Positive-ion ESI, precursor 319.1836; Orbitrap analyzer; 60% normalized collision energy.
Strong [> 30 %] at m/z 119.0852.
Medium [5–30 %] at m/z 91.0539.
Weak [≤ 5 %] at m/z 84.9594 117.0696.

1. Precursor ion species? [M+H]+
2. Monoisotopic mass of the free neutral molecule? 318.1766
3. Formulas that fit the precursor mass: C18H26N2OS (-0.8 ppm), C16H28FO3P (+1.0 ppm), C15H24F2N2O3 (+2.6 ppm), C20H27ClO (+4.0 ppm); 12 CHNOPSFCl formulas within 5 ppm
4. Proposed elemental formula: C18H26N2OS
5. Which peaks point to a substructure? 91.0539 = benzyl/tropylium
6. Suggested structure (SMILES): Cc1cc(C)cc(CSCC(=O)NN=C2CCCCCC2)c1
